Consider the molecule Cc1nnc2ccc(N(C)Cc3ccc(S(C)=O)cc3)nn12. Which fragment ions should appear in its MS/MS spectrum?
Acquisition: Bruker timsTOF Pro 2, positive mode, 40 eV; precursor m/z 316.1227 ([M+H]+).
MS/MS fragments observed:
+++ above 30% of base peak	135.067 [C6H7N4+], 162.078 [C7H8N5+], 163.085, 301.100 [C14H15N5OS+]
++ 5-30%	134.059, 139.022 [C7H7OS+], 253.133 [C14H15N5+]
+ below 5%	134.072
CCS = 180.1
